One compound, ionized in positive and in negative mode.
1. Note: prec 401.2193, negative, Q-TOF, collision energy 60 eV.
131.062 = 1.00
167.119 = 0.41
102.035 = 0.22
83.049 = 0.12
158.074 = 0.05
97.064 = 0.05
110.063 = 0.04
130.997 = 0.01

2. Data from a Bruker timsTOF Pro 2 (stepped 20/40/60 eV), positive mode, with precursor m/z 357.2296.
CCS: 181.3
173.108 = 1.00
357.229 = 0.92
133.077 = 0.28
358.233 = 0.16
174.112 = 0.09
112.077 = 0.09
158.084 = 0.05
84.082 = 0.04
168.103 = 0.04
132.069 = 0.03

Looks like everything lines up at 356.2211 from 401.2193 as [M+HCOO]-, 356.2223 from 357.2296 as [M+H]+ neutral.
Q: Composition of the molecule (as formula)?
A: C20H28N4O2
Q: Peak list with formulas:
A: from the [M+H]+ precursor, 173.108 C11H13N2+; 158.084 C10H10N2+; 133.077 C8H9N2+; 112.077 C6H10NO+; 84.082 C5H10N+
Q: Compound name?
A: N-[2-(1-methyl-1H-1,3-benzodiazol-2-yl)propan-2-yl]-1-propanoylpiperidine-3-carboxamide
Q: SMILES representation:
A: CCC(=O)N1CCCC(C(=O)NC(C)(C)c2nc3ccccc3n2C)C1
